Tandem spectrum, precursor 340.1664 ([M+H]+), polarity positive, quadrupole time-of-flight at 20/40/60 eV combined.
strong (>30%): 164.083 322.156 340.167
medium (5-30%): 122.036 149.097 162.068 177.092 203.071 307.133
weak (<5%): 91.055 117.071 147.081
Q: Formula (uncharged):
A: C19H21N3O3
Q: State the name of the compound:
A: 7-methoxy-3,5-dimethyl-N-{4H,5H,6H,7H-pyrazolo[1,5-a]pyridin-2-yl}-1-benzofuran-2-carboxamide
Q: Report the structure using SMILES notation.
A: COc1cc(C)cc2c(C)c(C(=O)Nc3cc4n(n3)CCCC4)oc12
